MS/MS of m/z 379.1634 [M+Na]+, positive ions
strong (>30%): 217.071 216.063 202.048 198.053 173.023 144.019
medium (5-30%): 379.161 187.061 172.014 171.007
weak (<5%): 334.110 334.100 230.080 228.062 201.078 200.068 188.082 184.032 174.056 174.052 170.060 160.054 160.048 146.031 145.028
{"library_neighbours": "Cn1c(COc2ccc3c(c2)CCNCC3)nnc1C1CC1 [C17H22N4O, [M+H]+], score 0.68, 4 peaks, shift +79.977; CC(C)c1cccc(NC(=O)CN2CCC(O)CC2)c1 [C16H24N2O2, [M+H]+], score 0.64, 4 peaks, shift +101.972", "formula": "C20H24N2O4", "groups": "amide, methoxy, benzene ring", "smiles": "COc1cccc(C(=O)N(C)C)c1OCC(=O)Nc1cccc(C)c1C", "instrument": "Bruker timsTOF Pro 2", "collision_energy": "40 eV", "ccs": "193.9"}
